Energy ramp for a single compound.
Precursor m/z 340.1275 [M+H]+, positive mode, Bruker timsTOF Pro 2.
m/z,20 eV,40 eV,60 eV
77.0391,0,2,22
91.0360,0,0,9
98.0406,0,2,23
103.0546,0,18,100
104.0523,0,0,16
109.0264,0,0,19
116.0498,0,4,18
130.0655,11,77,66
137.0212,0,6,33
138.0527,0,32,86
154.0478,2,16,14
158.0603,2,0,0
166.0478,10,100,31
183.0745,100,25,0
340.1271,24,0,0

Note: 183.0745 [C6H10F3N2O+] is the top peak at low CE, replaced by 103.0546 [C8H7+] once the energy is high.
formula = C16H16F3N3O2
smiles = N#Cc1ccc(CCC(=O)N2CC(C(N)=O)C(C(F)(F)F)C2)cc1
name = (3S,4S)-1-[3-(4-cyanophenyl)propanoyl]-4-(trifluoromethyl)pyrrolidine-3-carboxamide
